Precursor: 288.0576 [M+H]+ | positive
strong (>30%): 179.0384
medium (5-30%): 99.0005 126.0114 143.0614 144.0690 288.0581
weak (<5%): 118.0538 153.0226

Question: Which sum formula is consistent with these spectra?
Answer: C11H14ClN3O2S
Question: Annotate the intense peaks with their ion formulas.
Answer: 179.0384 C9H8ClN2+; 153.0226 C7H6ClN2+; 144.0690 C9H8N2+
Question: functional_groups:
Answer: sulfonamide; benzene ring; imidazole; aryl chloride
Question: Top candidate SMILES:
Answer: CC(c1nc2cc(Cl)ccc2[nH]1)N(C)S(C)(=O)=O
Question: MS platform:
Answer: Bruker timsTOF Pro 2
Question: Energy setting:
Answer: 20/40/60 eV combined
Question: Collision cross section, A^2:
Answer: 162.6
